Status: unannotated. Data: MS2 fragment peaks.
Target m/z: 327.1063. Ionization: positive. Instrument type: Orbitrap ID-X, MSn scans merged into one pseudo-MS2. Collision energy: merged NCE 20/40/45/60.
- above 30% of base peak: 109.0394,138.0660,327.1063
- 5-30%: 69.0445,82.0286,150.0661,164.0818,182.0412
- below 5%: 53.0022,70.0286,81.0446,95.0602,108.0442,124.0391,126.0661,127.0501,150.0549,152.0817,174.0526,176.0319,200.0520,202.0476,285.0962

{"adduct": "[M+H]+", "neutral_mass": "326.0991", "precursor_ion": "C14H14F3N4O2+", "formula": "C14H13F3N4O2", "smiles": "COc1ccnc(N2CC(Oc3ccnc(C(F)(F)F)c3)C2)n1"}
